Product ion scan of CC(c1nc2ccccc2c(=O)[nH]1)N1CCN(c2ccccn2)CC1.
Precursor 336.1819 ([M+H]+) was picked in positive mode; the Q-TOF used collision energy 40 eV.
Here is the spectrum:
78.034 3
95.060 2
96.081 4
121.076 85
147.092 100
161.095 3
190.135 29
CCS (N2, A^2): 181.0
